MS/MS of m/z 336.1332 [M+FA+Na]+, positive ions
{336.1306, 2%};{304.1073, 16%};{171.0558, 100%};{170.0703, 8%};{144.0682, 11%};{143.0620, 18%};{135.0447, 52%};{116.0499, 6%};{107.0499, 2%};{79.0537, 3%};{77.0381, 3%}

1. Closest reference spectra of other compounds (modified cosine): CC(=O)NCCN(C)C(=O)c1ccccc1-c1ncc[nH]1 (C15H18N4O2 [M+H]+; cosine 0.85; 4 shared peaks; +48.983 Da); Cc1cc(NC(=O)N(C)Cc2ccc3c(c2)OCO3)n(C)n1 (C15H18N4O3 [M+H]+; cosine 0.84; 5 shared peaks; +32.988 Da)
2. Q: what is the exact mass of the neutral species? 267.1372
3. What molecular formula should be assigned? C16H17N3O
4. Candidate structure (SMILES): C1CCC(c2ccncc2)N1C(=O)c1cccc(C)n1
5. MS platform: Bruker timsTOF Pro 2
6. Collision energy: 40 eV
7. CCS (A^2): 175.6
